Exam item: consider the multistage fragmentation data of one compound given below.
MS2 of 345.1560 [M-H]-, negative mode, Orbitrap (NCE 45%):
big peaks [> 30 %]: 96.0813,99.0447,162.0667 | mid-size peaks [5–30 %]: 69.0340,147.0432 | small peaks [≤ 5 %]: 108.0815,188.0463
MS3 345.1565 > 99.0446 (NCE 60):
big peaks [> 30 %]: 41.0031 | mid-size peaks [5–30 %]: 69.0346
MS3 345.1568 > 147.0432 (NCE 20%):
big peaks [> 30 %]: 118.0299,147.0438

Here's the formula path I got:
C17H21N4O4- -(C12H14N4O2)-> C5H7O2-
C17H21N4O4- -(C10H16NO3)-> C7H5N3O-
Candidate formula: C17H22N4O4
Translate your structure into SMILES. Cn1nc(-c2ccco2)cc1NC(=O)N1CCOC2(CCCOC2)C1
